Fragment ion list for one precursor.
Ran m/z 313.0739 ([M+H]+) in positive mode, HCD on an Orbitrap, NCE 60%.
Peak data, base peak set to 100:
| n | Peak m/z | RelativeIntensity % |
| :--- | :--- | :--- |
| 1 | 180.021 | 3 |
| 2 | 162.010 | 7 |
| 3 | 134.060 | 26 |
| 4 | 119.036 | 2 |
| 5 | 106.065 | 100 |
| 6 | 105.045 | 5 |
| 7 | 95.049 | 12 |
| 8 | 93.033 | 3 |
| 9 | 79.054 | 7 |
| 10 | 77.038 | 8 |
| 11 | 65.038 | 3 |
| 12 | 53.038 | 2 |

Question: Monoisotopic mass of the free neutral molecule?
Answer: 312.0666
Question: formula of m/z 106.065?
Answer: C7H8N+
Question: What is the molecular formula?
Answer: C17H13ClN2O2
Question: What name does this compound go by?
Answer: 5-chloro-8-quinolinyl methyl(phenyl)carbamate
Question: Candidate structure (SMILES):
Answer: c1cccc(N(C)C(=O)Oc2ccc(Cl)c3cccnc23)c1
